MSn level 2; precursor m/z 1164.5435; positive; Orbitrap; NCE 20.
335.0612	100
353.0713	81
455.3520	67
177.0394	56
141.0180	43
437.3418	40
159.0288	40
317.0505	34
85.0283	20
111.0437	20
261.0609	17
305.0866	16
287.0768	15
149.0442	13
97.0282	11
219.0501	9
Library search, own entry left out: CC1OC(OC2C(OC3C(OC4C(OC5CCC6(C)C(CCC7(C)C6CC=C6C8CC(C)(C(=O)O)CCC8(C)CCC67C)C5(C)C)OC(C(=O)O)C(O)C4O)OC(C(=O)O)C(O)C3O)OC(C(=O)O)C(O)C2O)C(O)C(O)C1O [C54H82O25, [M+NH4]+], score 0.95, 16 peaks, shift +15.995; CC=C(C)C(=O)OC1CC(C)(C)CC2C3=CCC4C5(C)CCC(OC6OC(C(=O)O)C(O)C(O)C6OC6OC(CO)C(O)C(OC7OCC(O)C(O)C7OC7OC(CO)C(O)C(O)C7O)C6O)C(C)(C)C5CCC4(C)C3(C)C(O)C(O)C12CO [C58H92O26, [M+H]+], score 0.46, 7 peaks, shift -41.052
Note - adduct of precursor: [M+NH4]+
Empirical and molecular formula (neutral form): C54H82O26
Major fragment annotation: 455.3520 C30H47O3+; 437.3418 C30H45O2+; 261.0609 C10H13O8+; 111.0437 C6H7O2+; 85.0283 C4H5O2+
Structural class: Terpene glycosides
Top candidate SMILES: CC1OC(OC2C(OC3C(OC4C(OC5CCC6(C)C(CCC7(C)C6CC=C6C8CC(C)(C(=O)O)CCC8(C)CCC67C)C5(C)CO)OC(C(=O)O)C(O)C4O)OC(C(=O)O)C(O)C3O)OC(C(=O)O)C(O)C2O)C(O)C(O)C1O
